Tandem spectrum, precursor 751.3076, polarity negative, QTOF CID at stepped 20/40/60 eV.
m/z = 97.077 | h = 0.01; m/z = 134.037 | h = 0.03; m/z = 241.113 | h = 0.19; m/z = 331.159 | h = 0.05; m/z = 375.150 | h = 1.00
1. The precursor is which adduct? [2M-H]-
2. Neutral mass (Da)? 376.1569
3. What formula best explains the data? C18H24N4O3S
4. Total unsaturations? 9
5. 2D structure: CC(C)Cn1c(SCc2ccc(C(=O)O)cc2)nnc1N1CCOCC1
6. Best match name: 4-({[4-(2-methylpropyl)-5-(morpholin-4-yl)-4H-1,2,4-triazol-3-yl]sulfanyl}methyl)benzoic acid
